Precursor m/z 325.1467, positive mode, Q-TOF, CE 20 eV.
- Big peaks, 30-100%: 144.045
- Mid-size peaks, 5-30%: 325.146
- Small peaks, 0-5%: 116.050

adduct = [M+H]+
neutral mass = 324.1386
candidate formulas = C18H17FN4O (+2.4 ppm), C14H23ClF2N2O2 (-6.8 ppm), C16H27Cl2FO (-8.9 ppm); 43 CHNOPSFCl formulas within 10 ppm
formula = C18H17FN4O
fragments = 144.045 C9H6NO+
groups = amide, benzene ring, pyridine, indole, pyrrolidine, aryl fluoride
smiles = O=C(NC1CCN(c2ncccc2F)C1)c1ccc2[nH]ccc2c1
